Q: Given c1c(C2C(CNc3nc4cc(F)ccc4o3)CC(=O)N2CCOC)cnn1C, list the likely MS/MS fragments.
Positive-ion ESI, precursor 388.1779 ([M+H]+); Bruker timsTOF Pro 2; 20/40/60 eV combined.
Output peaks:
30-100%: 121.077	133.077	154.087	165.047 [C8H6FN2O+]	204.114	224.140	236.140	388.179 [C19H23FN5O3+]
Collision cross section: 190.2
